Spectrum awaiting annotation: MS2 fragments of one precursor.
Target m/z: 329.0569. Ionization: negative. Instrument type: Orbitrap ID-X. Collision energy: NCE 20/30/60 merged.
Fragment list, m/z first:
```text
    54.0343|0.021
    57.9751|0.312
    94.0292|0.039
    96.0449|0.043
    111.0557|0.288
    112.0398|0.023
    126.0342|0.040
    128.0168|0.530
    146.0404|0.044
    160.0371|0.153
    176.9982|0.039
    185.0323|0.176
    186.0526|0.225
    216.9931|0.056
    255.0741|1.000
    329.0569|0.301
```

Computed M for [M-H]-: 329.0569 + 1.0073 = 330.0642
Formula: C14H13F3N2O2S, -2.4 ppm, RDBE 8 (one of 50 candidates at 5 ppm).
Fragments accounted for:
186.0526 C9H7F3N-, loss of C5H5NO2S
160.0371 C7H5F3N-, loss of C7H7NO2S
128.0168 C5H6NOS-, loss of C9H6F3NO
96.0449 C5H6NO-, loss of C9H6F3NOS
57.9751 CNS-, loss of C13H12F3NO2
Rough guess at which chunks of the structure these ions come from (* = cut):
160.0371 *Nc1cccc(C(F)(F)F)c1
128.0168 *Sc1nc(C)c(C)o1
96.0449 *c1nc(C)c(C)o1
Taken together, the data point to 2-[(4,5-dimethyl-1,3-oxazol-2-yl)sulfanyl]-N-[3-(trifluoromethyl)phenyl]acetamide (C14H13F3N2O2S; Cc1nc(SCC(=O)Nc2cccc(C(F)(F)F)c2)oc1C).
